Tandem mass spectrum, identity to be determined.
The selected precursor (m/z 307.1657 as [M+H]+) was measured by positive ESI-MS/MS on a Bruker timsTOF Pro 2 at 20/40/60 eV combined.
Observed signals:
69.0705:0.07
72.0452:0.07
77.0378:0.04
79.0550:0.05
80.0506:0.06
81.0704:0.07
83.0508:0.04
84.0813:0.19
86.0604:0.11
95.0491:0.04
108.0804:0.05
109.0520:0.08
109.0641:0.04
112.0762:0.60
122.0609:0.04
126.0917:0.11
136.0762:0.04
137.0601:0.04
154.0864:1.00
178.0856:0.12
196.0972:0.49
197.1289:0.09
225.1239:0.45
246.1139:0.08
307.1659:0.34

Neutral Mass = 306.1580
Precursor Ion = C16H23N2O4+
Fragments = 225.1239 C11H17N2O3+, 196.0972 C10H14NO3+, 154.0864 C8H12NO2+, 112.0762 C6H10NO+, 84.0813 C5H10N+
Formula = C16H22N2O4
Rdbe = 7
Groups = amide; lactam; morpholine; furan
Smiles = O=C1CCCCC(CC(=O)N2CCOC(c3ccco3)C2)N1
